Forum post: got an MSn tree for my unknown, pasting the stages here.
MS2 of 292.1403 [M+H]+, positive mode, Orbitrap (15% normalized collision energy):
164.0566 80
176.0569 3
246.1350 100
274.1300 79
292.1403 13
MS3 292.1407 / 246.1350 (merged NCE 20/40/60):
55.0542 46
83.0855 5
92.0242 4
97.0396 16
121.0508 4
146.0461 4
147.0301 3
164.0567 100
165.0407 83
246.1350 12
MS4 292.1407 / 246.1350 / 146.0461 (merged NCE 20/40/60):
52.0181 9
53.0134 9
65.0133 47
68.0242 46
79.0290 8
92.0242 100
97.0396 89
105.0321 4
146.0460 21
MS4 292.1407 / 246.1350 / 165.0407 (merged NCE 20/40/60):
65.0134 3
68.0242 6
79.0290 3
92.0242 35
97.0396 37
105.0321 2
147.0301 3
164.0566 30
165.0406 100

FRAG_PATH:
C13H18N5O3+, minus CH2O2 gives C12H16N5O+, minus C6H12O gives C6H4N5+
formula	C13H17N5O3
smiles	CCC(CC)(CNC(=O)c1nc2ncccn2n1)C(=O)O
